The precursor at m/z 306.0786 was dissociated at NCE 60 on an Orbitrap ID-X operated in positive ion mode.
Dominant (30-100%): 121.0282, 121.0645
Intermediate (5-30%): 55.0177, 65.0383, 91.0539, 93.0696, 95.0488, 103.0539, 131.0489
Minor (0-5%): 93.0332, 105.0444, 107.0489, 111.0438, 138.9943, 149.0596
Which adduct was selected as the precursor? [M+H]+. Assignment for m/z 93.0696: C7H9+. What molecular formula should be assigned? C15H15NO4S. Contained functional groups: ester, amide, methoxy, benzene ring, thiophene. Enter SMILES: CCOc1ccccc1C(=O)Nc1ccsc1C(=O)OC.
